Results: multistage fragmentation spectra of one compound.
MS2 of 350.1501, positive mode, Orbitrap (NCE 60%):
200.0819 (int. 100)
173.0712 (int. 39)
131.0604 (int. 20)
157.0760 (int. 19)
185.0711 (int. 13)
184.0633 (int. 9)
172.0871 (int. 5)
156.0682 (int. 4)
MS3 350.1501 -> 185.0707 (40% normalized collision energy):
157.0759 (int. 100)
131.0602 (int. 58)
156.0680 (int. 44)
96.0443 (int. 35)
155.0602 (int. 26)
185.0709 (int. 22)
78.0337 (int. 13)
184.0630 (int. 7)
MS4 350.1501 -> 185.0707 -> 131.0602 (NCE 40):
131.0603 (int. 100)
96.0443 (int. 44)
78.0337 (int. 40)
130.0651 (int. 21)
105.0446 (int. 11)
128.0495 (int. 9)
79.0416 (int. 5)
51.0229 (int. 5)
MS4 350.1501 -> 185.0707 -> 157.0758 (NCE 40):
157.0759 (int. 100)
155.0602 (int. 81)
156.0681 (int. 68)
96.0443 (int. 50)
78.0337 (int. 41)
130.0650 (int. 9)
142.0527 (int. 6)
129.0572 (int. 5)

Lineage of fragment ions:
C20H20N3O3+ -(C9H11NO2)-> C11H9N2O+ -(C3H2O)-> C8H7N2+
C20H20N3O3+ -(C9H11NO2)-> C11H9N2O+ -(CO)-> C10H9N2+
Question: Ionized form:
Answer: [M+H]+
Question: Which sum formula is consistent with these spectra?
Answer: C20H19N3O3
Question: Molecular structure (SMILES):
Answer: CC(Oc1ccccc1)C(=O)N1CCc2nc3ccccn3c(=O)c2C1
